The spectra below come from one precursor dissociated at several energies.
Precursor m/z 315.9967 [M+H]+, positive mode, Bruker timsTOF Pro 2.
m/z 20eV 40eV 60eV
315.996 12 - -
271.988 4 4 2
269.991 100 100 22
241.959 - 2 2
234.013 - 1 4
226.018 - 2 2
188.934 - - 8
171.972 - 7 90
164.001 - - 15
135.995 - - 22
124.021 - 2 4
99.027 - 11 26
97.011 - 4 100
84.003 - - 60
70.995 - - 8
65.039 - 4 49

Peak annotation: 269.991 C12H10Cl2NS+. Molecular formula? C13H11Cl2NO2S. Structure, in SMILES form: CC(C)(C(=O)O)c1csc(-c2c(Cl)cccc2Cl)n1.
